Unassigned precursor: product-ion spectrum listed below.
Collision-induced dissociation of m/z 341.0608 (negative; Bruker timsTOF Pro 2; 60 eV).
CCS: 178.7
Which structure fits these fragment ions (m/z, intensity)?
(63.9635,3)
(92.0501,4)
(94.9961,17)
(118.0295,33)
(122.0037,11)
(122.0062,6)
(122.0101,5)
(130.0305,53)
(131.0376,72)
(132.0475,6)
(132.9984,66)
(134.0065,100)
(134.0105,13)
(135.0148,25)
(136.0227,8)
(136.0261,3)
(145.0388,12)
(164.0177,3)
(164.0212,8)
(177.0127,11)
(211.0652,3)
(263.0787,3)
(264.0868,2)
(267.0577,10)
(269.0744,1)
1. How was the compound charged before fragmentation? [M-H]-
2. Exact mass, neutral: 342.0674
3. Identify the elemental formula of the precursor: C17H13N2O4S-
4. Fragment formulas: 134.0065 C7H4NS-; 131.0376 C8H5NO-; 118.0295 C7H4NO-
5. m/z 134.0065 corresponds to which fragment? C7H4NS-
6. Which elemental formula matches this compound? C17H14N2O4S
7. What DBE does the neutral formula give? 12
8. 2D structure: c1c(CNC(=O)c2ccc3c(c2)NC(=O)CS3)cccc1C(=O)O
